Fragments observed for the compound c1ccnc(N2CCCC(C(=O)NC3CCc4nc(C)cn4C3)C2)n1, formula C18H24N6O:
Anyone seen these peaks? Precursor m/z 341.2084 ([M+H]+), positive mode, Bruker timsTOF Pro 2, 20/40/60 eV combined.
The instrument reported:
[341.210, 100%]; [135.092, 21%]; [133.076, 9%]; [148.086, 8%]; [96.068, 8%]; [109.078, 7%];
[120.067, 6%]; [122.070, 5%]; [152.121, 5%]; [153.100, 5%]; [190.098, 5%]; [82.065, 4%]
CCS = 178.6
